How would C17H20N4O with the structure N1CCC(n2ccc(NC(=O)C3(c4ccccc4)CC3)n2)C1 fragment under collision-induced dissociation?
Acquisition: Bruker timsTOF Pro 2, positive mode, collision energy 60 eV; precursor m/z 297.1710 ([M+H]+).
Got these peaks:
m/z 70.065 ab 8 id C4H8N+
m/z 84.055 ab 4 id C3H6N3+
m/z 91.055 ab 41 id C7H7+
m/z 110.034 ab 3 id C4H4N3O+
m/z 110.073 ab 7 id C5H8N3+
m/z 115.055 ab 71 id C9H7+
m/z 117.071 ab 100 id C9H9+
m/z 144.080 ab 2
m/z 156.082 ab 2
CCS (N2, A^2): 174.4
